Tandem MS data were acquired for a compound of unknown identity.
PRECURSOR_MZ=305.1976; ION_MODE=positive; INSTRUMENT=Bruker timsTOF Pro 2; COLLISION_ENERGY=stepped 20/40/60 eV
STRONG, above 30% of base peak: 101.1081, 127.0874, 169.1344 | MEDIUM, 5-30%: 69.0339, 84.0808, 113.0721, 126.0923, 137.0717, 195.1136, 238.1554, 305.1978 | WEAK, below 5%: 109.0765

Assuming [M+H]+, subtracting the adduct gives 305.1976 - 1.0073 = 304.1903 Da for the neutral.
Note: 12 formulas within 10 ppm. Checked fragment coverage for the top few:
C16H24N4O2 +1.3 ppm, 100%
C14H29N2O3P -4.1 ppm, 88%
C9H21FN10O +6.4 ppm, 100%
Tie-break: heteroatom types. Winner C16H24N4O2 (+1.3 ppm, RDBE 7); runner-up C9H21FN10O needs more element kinds.
Assign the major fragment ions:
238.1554 C12H20N3O2+, loss of C4H5N
169.1344 C9H17N2O+, loss of C7H8N2O
137.0717 C7H9N2O+, loss of C9H16N2O
127.0874 C6H11N2O+, loss of C10H14N2O
101.1081 C5H13N2+, loss of C11H12N2O2
Bond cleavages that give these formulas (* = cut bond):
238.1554 *CCNC(=O)N1CCCN(C(=O)C2CC2)CC1
169.1344 *N1CCCN(C(=O)C2CC2)CC1
137.0717 *C(=O)NCCn1cccc1
101.1081 *N1CCCN(*)CC1
Confirmed: O=C(NCCn1cccc1)N1CCCN(C(=O)C2CC2)CC1 (C16H24N4O2).
